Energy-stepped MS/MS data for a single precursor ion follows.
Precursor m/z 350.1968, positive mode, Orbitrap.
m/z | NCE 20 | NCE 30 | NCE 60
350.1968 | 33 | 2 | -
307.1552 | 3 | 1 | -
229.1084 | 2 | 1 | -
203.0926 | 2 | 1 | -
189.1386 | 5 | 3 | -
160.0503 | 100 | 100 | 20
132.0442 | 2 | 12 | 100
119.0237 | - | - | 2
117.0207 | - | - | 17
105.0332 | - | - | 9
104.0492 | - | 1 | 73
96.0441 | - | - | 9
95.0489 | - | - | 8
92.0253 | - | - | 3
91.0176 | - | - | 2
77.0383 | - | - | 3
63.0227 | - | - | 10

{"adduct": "[M+H]+", "formula": "C20H23N5O", "smiles": "Cc1cccc(N2CCN(C(=O)c3ccc4c(c3)nnn4C)CC2)c1C"}
